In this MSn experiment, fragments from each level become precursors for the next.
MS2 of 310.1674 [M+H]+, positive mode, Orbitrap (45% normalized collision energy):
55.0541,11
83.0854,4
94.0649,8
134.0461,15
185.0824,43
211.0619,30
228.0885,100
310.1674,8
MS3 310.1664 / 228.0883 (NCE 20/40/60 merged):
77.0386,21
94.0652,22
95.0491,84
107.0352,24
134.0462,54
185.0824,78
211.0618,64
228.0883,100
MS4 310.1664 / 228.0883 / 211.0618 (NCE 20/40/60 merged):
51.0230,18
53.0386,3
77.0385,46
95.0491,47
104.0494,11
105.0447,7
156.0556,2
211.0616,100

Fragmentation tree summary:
C17H20N5O+, minus C6H10 gives C11H10N5O+, minus H3N gives C11H7N4O+
1. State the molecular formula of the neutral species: C17H19N5O
2. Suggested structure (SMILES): c1ccc(Oc2nc(NC3CCCCC3)c3[nH]cnc3n2)cc1
